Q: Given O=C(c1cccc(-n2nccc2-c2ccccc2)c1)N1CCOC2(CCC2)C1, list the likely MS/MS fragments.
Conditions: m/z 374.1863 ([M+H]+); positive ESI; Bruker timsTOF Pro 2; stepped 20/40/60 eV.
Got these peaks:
|mz|height|
|---|---|
|374.187|100|
|346.155|2|
|291.114|5|
|287.154|2|
|247.087|98|
|233.108|2|
|219.092|21|
|218.085|20|
|193.077|95|
|192.078|12|
|191.073|6|
|166.066|11|
|165.071|6|
CCS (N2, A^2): 193.9
